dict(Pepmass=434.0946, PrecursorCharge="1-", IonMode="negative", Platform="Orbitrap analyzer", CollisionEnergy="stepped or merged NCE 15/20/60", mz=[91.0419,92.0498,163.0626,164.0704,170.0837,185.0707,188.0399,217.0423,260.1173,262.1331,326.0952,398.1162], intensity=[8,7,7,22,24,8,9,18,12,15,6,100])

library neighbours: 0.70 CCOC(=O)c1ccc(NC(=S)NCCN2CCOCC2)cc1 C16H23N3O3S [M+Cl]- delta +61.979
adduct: [M+Cl]-
formula: C20H21N3O4S
fragments: 398.1162 C20H20N3O4S-; 164.0704 C9H10NO2-; 91.0419 C6H5N-
smiles: O=C(OCC)c1cccc(NS(=O)(=O)c2cc(-c3cc(C)[nH]n3)ccc2C)c1
name: ETHYL 3-[2-METHYL-5-(3-METHYL-1H-PYRAZOL-5-YL)BENZENESULFONAMIDO]BENZOATE
